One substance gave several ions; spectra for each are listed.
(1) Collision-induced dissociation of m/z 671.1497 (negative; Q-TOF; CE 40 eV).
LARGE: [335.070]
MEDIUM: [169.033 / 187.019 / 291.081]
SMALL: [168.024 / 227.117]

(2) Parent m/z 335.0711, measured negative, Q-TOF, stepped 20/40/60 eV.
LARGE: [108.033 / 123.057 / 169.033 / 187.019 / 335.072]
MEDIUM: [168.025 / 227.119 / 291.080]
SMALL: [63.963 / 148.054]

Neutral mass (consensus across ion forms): 336.0785 from 671.1497 as [2M-H]-, 336.0784 from 335.0711 as [M-H]-
FORMULA: C15H16N2O5S
FRAGMENTS: from the [2M-H]- precursor, 335.070 C15H15N2O5S-; 291.081 C14H15N2O3S-; 169.033 C8H9O2S-
NAME: 2,4-dimethyl-5-[(1-methyl-6-oxo-1,6-dihydropyridin-3-yl)sulfamoyl]benzoic acid
SMILES: Cc1cc(C)c(S(=O)(=O)Nc2ccc(=O)n(C)c2)cc1C(=O)O
